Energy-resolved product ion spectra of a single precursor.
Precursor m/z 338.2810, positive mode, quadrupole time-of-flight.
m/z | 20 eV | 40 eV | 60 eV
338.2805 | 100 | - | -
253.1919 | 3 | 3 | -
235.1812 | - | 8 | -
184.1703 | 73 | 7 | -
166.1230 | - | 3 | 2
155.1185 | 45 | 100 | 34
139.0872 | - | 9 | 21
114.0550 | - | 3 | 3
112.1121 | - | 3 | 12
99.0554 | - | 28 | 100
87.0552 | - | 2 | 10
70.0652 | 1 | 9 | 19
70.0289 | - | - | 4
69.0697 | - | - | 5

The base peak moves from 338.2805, C19H36N3O2+, at the lowest energy to 99.0554, C4H7N2O+, at the highest.
Adduct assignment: [M+H]+. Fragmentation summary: 184.1703 C11H22NO+; 155.1185 C8H15N2O+; 139.0872 C7H11N2O+; 112.1121 C7H14N+; 99.0554 C4H7N2O+; 87.0552 C3H7N2O+; 70.0652 C4H8N+. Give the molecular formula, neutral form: C19H35N3O2. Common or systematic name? 2-(2-hydroxy-2-methylcyclohexyl)-N-[2-(2-methylpyrrolidin-1-yl)ethyl]pyrrolidine-1-carboxamide. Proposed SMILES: CC1CCCN1CCNC(=O)N1CCCC1C1CCCCC1(C)O.
